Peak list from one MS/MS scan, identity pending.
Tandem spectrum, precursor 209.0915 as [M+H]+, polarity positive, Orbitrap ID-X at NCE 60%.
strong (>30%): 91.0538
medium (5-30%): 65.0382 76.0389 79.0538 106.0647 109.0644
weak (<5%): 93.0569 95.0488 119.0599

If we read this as [M+H]+, the neutral should be 209.0915 - 1.0073 = 208.0842 Da.
Even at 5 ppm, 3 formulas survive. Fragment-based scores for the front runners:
C5H13ClN6O +1.4 ppm, 0%
C8H14F2N2S -1.7 ppm, 20%
C10H12N2O3 -2.7 ppm, 100%
Discriminating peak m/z 76.0389: C10H12N2O3 explains as C2H6NO2+; C8H14F2N2S has no candidate.
Chosen: C10H12N2O3. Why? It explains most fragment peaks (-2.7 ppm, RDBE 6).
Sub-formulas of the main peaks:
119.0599 C7H7N2+, loss of C3H6O3
106.0647 C7H8N+, loss of C3H5NO3
93.0569 C6H7N+, loss of C4H6NO3
91.0538 C7H7+, loss of C3H6N2O3
79.0538 C6H7+, loss of C4H6N2O3
76.0389 C2H6NO2+, loss of C8H7NO
The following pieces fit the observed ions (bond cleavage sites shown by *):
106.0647 *Nc1cccc(C)c1
93.0569 *Nc1cccc(*)c1
91.0538 *c1cccc(C)c1
79.0538 *c1cccc(*)c1
Formula C10H12N2O3 - structure Cc1cccc(NC(=O)NCC(=O)O)c1.
